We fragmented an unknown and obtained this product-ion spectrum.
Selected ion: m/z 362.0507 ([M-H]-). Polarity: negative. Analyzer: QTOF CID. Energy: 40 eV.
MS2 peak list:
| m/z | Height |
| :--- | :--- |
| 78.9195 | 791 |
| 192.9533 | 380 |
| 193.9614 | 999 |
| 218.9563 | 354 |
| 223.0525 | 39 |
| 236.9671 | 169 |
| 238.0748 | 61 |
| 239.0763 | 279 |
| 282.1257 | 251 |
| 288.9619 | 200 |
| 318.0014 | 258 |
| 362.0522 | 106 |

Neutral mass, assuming [M-H]-: 362.0507 + 1.0073 = 363.0580 Da.
The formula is C16H18BrN3O2 (-0.7 ppm, RDBE 9).
MS2 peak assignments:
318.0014 C14H11BrN2O2-, loss of C2H6N
288.9619 C12H6BrN2O2-, loss of C4H11N
282.1257 C16H16N3O2-, loss of hydrogen bromide (BrH)
238.0748 C14H10N2O2-, loss of C2H7BrN
236.9671 C9H6BrN2O-, loss of C7H11NO
218.9563 C9H4BrN2-, loss of C7H13NO2
193.9614 C8H5BrN-, loss of C8H12N2O2
192.9533 C8H4BrN-, loss of C8H13N2O2
78.9195 Br-, loss of C16H17N3O2; bromide
What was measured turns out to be N1(C(=O)c2[nH]c3ccccc3c2Br)CCNC(=O)C1CCC, i.e. C16H18BrN3O2.
